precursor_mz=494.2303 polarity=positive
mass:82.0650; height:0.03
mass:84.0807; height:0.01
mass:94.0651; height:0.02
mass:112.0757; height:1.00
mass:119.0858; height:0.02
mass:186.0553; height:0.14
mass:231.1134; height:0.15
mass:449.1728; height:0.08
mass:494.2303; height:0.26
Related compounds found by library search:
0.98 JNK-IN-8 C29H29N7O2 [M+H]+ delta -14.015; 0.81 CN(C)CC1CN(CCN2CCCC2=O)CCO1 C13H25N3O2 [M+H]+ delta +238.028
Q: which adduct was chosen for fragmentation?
[M+H]+
Formula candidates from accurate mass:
C26H36ClNO6 (-0.2 ppm), C28H27N7O2 (+0.8 ppm), C18H33F5N5O3P (-2.2 ppm), C22H35ClF3N5S (-4.8 ppm); 112 CHNOPSFCl formulas within 5 ppm
Molecular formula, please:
C28H27N7O2
Inferred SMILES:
CN(C)CC=CC(=O)Nc1cccc(C(=O)Nc2ccc(Nc3nccc(-c4cccnc4)n3)cc2)c1
Compound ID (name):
JNK-IN-7
Instrument:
Orbitrap ID-X
CE:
20% (normalized)
